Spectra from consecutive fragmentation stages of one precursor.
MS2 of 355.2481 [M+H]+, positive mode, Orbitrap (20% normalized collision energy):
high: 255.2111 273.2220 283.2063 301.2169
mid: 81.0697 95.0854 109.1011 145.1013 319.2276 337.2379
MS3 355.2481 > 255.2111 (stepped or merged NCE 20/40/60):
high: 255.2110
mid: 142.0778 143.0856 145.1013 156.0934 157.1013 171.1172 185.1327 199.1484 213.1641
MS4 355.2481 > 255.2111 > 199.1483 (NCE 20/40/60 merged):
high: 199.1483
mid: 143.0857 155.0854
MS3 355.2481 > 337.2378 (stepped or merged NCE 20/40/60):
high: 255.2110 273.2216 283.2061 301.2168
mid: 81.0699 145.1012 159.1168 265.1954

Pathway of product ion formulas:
C20H35O5+ -(CH8O5)-> C19H27+ -(C4H8)-> C15H19+
C20H35O5+ -(H2O)-> C20H33O4+
Formula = C20H34O5
Class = Lipids and lipid-like molecules > Prenol lipids > Diterpenoids
Smiles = CC1CCC2(CO)C(C(=O)O)=CCCC2C1(C)CCC(CO)CCO
